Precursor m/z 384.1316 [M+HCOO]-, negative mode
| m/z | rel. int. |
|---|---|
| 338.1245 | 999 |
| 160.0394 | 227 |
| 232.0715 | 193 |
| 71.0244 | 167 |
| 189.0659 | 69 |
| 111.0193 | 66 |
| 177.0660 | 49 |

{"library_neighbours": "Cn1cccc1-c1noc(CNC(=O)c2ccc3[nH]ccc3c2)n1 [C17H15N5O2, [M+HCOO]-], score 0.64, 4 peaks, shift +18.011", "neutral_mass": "339.1331", "formula": "C17H17N5O3", "neutral_losses": "CH2O2 (formic acid from the adduct) to 338.1245", "rdbe": "12", "smiles": "c1ccccc1C(=O)NCC(=O)NCc1nc(-c2cccn2C)no1", "instrument": "Orbitrap ID-X", "collision_energy": "NCE 20%"}
